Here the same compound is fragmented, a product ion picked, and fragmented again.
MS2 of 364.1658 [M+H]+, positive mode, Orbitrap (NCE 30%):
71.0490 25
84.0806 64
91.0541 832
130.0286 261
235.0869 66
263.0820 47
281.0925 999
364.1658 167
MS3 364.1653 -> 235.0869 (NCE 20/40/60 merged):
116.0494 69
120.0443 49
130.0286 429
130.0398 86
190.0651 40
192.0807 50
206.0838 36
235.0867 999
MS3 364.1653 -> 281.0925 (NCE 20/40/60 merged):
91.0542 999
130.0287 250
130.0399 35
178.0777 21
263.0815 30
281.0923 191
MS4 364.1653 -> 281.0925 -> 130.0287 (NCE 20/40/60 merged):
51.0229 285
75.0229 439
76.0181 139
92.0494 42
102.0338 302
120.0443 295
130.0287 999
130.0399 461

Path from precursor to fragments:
C21H22N3O3+ -(C6H11NO2)-> C15H11N2O+
Question: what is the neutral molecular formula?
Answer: C21H21N3O3
Question: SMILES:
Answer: CN(C(=O)c1nn(Cc2ccccc2)c(=O)c2ccccc12)C1CCOC1
